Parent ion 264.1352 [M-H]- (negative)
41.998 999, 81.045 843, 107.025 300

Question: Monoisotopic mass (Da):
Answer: 265.1426
Question: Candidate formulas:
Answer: C11H21F2N3S (+0.2 ppm), C13H19N3O3 (-0.6 ppm), C8H20ClN7O (+2.6 ppm), C7H20N7O2P (+3.3 ppm), C10H20FN3O4 (-4.9 ppm)
Question: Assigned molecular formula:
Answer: C13H19N3O3
Question: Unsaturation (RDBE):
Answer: 6
Question: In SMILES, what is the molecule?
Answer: CCC1CC(C(=O)Nc2c[nH]c(C(N)=O)c2)CCO1
Question: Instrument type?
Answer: Orbitrap ID-X
Question: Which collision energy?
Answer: NCE 60
